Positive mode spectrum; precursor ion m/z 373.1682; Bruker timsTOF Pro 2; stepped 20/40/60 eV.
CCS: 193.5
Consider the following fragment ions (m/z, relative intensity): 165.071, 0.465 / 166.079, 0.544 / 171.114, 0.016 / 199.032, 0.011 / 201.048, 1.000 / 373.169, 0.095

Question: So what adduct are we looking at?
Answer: [M+H]+
Question: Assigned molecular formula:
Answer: C21H25ClN2O2
Question: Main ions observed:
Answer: 201.048 C13H10Cl+, 166.079 C13H10+, 165.071 C13H9+
Question: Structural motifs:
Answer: carboxylic acid; tertiary amine; benzene ring; piperazine; aryl chloride
Question: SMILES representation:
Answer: c1cccc(Cl)c1C(c1ccccc1)N1CCN(CCCC(=O)O)CC1
Question: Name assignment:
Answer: 4-{4-[(2-chlorophenyl)(phenyl)methyl]piperazin-1-yl}butanoic acid
